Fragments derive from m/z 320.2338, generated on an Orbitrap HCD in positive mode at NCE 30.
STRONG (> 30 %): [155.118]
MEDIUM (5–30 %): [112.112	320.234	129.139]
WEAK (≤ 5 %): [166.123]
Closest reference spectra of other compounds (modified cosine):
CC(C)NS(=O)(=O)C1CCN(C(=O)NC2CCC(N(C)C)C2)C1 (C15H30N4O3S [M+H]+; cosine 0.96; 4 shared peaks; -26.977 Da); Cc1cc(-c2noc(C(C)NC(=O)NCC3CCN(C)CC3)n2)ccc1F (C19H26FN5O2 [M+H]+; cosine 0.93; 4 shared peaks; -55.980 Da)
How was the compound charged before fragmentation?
[M+H]+
Empirical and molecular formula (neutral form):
C18H29N3O2
Q: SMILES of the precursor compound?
CCCCOc1ccc(NC(=O)NCC2CCN(C)CC2)cc1
